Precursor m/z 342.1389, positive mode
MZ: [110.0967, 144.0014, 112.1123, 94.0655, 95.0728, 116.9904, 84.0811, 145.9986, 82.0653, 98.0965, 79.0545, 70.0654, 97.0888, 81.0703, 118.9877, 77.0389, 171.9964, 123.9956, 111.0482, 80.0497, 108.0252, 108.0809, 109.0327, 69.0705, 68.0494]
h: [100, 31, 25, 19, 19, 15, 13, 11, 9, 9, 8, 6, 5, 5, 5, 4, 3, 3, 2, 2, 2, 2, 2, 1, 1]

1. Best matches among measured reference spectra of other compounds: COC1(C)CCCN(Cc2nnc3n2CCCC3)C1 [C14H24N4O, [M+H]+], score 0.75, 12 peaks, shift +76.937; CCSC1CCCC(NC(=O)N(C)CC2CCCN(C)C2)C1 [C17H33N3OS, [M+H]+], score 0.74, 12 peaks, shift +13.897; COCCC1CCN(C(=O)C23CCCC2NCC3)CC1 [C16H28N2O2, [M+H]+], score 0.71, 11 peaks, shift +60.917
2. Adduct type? [M+H]+
3. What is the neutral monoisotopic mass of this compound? 341.1306
4. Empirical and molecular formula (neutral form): C16H21ClFN3O2
5. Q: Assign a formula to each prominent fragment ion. 144.0014 C6H4ClFN+, 112.1123 C7H14N+, 110.0967 C7H12N+
6. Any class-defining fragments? 84.0811 = tetrahydropyridinium (piperidine type)
7. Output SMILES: CN1CCCC(CN(C)C(=O)C(=O)Nc2cccc(Cl)c2F)C1
8. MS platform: Bruker timsTOF Pro 2
9. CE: 60 eV
10. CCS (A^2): 180.1
